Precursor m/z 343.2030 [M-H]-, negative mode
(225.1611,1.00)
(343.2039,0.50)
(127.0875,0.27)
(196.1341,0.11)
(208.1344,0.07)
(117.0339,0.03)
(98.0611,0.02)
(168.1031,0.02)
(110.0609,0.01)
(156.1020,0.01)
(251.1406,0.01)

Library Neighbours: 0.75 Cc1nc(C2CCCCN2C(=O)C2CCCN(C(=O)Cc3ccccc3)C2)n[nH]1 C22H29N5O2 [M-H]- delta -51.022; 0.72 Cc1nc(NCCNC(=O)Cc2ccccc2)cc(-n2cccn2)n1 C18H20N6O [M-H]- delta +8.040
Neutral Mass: 344.2100
Candidate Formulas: C20H28N2O3 (+0.8 ppm), C19H33ClO3 (-4.5 ppm), C18H25FN6 (-6.4 ppm); 27 CHNOPSFCl formulas within 10 ppm
Formula: C20H28N2O3
Groups: amide; alcohol; benzene ring; piperidine
Smiles: C1CC(O)C(CNC(=O)C2CCCN(C(=O)Cc3ccccc3)C2)C1
Instrument: Bruker timsTOF Pro 2
Collision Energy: stepped 20/40/60 eV
Ccs: 187.2
